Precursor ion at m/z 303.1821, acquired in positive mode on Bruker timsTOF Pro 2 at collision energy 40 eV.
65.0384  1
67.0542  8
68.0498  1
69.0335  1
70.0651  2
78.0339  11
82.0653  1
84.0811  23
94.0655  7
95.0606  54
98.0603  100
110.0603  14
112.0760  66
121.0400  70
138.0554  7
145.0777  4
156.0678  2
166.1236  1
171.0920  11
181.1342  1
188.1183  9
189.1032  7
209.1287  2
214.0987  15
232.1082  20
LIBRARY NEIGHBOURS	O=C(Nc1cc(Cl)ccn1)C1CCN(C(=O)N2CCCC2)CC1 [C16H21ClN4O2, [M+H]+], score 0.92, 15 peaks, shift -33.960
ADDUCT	[M+H]+
FORMULA	C16H22N4O2
FRAGMENTS	232.1082 C12H14N3O2+, 214.0987 C12H12N3O+, 121.0400 C6H5N2O+, 112.0760 C6H10NO+, 110.0603 C6H8NO+, 98.0603 C5H8NO+, 95.0606 C5H7N2+, 84.0811 C5H10N+
DIAGNOSTIC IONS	84.0811 = tetrahydropyridinium (piperidine type)
SMILES	O=C(Nc1ccccn1)C1CCN(C(=O)N2CCCC2)CC1
